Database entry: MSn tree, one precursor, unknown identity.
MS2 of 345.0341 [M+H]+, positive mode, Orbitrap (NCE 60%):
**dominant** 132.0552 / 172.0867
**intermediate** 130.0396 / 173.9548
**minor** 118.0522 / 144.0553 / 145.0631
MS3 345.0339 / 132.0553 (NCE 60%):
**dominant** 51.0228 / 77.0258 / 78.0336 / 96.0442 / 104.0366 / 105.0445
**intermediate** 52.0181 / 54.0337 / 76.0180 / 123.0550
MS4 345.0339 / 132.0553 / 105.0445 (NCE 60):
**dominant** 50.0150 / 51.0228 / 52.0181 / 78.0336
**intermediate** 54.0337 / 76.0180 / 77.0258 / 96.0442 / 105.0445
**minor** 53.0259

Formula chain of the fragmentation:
C15H14BrN4O+, minus C8H8BrNO gives C7H6N3+, minus CHN gives C6H5N2+
Q: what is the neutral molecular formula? C15H13BrN4O. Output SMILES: N#Cc1cc(N2CCC(Oc3ccncc3Br)C2)ccn1.
